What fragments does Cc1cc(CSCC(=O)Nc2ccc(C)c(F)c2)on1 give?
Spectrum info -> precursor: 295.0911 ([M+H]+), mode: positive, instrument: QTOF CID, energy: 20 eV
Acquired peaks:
DOMINANT (above 30% of base peak): 170.0276 [C7H8NO2S+], 126.0721 [C7H9FN+], 114.0378, 142.0328. INTERMEDIATE (5-30%): 128.0172, 97.0527 [C5H7NO+], 101.0060, 96.0450, 295.0924 [C14H16FN2O2S+], 168.0825 [C9H11FNO+], 100.0221 [C4H6NS+], 180.0824.
CCS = 163.2
